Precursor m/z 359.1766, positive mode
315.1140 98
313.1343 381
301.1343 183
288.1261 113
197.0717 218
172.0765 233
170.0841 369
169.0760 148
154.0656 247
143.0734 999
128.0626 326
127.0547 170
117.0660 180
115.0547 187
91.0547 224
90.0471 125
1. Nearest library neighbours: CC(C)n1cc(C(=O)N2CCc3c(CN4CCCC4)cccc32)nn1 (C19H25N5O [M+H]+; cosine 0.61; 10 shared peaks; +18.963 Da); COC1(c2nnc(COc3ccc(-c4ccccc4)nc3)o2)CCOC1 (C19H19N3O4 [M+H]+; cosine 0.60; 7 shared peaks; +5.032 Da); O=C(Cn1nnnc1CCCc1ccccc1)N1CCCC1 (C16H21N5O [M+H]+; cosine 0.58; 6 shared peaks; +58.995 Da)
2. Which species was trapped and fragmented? [M+H]+
3. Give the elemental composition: C23H22N2O2
4. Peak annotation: 313.1343 C21H17N2O+, 197.0717 C12H9N2O+, 172.0765 C11H10NO+, 170.0841 C11H10N2+, 154.0656 C11H8N+, 143.0734 C10H9N+, 128.0626 C10H8+, 91.0547 C7H7+
5. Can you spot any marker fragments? 91.0547 = benzyl/tropylium
6. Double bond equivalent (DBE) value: 14
7. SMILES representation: c1(NC(=O)c2cccc(C3CCCOC3)c2)cccc(-c2ccncc2)c1
8. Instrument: Bruker timsTOF Pro 2
9. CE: 60 eV
